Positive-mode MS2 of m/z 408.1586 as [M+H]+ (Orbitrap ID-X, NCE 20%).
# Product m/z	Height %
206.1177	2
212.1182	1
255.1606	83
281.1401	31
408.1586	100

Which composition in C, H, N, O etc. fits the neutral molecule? C22H22ClN5O
Peak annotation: 281.1401 C16H17N4O+; 255.1606 C15H19N4+
Report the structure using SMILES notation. Cc1ccccc1-c1ccc(N2CCN(C(=O)Nc3ccccc3Cl)CC2)nn1
